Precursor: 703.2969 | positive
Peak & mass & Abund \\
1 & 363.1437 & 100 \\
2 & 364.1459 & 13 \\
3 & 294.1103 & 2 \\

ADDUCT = [2M+Na]+
NEUTRAL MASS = 340.1535
FORMULA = C18H20N4O3
PRECURSOR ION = C36H40N8NaO6+
FRAGMENTS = 363.1437 C18H20N4NaO3+
SMILES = n1(C2CC(C(=O)O)CC2NC(=O)c2ccc3c(c2)CCC3)ccnn1
INSTRUMENT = Bruker timsTOF Pro 2
COLLISION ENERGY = 60 eV
CCS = 266.6
